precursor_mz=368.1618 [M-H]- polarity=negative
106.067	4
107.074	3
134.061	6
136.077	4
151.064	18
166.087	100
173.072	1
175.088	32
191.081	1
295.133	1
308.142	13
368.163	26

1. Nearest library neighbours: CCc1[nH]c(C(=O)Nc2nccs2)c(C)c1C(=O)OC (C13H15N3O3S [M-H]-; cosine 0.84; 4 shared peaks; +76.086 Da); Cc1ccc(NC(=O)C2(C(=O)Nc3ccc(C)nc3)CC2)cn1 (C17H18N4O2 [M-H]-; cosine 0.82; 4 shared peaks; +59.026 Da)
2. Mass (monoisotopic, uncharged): 369.1689
3. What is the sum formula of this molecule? C20H23N3O4
4. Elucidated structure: CCc1[nH]c(C(=O)Nc2ccc(N3CCCC3=O)cc2)c(C)c1C(=O)OC
5. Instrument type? Bruker timsTOF Pro 2
6. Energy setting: 40 eV
7. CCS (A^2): 202.9
